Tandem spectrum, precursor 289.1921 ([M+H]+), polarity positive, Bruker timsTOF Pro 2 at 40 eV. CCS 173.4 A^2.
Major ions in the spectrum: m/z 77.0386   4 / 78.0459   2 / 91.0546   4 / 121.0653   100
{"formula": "C17H24N2O2", "groups": "amide, methoxy, primary amine, benzene ring", "smiles": "COc1ccc(CN(C(=O)CC2(N)CCC2)C2CC2)cc1"}
